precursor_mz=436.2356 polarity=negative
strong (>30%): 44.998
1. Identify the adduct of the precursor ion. [M+HCOO]-
2. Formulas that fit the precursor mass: C23H29N5O (+0.5 ppm), C19H34FNO6 (+1.0 ppm), C20H38FNOS2 (-1.2 ppm), C12H31F2N7O5 (+4.9 ppm); 19 CHNOPSFCl formulas within 5 ppm
3. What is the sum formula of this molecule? C23H29N5O
4. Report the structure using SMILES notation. Cc1ccc(-c2cc3c(N4CCC(C(=O)NC(C)C)CC4)nccn3n2)c(C)c1
5. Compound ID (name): 1-[2-(2,4-DIMETHYLPHENYL)PYRAZOLO[1,5-A]PYRAZIN-4-YL]-N-(PROPAN-2-YL)PIPERIDINE-4-CARBOXAMIDE
6. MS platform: Orbitrap ID-X
7. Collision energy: NCE 20%
